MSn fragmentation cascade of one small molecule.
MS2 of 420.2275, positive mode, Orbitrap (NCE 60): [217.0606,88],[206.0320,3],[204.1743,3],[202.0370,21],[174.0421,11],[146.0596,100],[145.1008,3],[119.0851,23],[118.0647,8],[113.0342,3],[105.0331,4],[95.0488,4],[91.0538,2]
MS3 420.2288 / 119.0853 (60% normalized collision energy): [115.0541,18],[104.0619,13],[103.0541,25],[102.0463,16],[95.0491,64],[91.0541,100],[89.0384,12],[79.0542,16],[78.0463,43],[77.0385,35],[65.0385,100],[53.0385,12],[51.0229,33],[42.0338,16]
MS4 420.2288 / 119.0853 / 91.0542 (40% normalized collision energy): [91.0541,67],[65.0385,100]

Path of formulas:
C25H30N3O3+, minus C16H19N3O3 gives C9H11+, minus C2H4 gives C7H7+
Ion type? [M+H]+
State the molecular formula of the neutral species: C25H29N3O3
Structure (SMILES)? Cc1ccc(CC2CCN(C(=O)c3ccc(C4(C)NC(=O)NC4=O)cc3)CC2)cc1C
